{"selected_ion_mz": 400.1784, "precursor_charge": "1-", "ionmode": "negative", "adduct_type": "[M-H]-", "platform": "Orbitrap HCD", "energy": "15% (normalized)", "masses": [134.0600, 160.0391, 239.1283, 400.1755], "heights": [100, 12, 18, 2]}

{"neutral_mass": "401.1852", "formula": "C23H23N5O2", "name": "3-(3-ACETYLPHENYL)-1-{3-[6-(PYRROLIDIN-1-YL)PYRIDAZIN-3-YL]PHENYL}UREA", "smiles": "CC(=O)c1cccc(NC(=O)Nc2cccc(-c3ccc(N4CCCC4)nn3)c2)c1"}
